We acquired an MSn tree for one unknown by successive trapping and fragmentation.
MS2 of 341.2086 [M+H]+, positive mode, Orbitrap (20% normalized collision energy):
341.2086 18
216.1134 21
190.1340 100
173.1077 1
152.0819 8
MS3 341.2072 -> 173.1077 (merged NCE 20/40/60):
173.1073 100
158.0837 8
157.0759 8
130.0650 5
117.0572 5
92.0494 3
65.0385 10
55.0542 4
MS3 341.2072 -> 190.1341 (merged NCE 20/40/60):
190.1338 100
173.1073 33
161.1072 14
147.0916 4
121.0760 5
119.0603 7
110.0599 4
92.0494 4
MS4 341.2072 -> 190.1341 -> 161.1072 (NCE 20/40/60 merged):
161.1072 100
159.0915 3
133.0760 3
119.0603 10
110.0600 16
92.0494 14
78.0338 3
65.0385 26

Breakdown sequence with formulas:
C18H25N6O+ -(C7H12N4O)-> C11H13N2+
C18H25N6O+ -(C7H9N3O)-> C11H16N3+ -(CH3N)-> C10H13N2+
FORMULA: C18H24N6O
SMILES: c12cccnc1CN(C(=O)Nc1cnn(C(C)C)c1)CC1CCCN21
